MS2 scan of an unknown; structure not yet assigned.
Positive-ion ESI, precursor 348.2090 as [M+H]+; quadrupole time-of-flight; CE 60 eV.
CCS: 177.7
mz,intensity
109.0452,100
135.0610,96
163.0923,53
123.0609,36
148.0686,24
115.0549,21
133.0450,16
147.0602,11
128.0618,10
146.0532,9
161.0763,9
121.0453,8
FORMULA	C19H26FN3O2
SMILES	CC(=O)N1CCN(C(=O)CN2CC(C)CC2c2ccccc2F)CC1
NAME	1-(4-acetylpiperazin-1-yl)-2-[2-(2-fluorophenyl)-4-methylpyrrolidin-1-yl]ethan-1-one
